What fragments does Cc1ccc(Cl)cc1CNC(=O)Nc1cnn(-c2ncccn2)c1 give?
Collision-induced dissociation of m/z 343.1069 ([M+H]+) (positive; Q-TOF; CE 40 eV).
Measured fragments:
188.057 100
139.031 31
121.065 17
161.046 12
132.056 9
133.052 8
108.056 7
106.041 7
CCS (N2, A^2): 184.1
